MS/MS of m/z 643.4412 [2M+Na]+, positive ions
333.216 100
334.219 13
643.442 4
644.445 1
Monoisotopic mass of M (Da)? 310.2256. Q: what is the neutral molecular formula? C17H30N2O3. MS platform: Bruker timsTOF Pro 2. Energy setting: 20/40/60 eV combined. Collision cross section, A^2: 253.4.
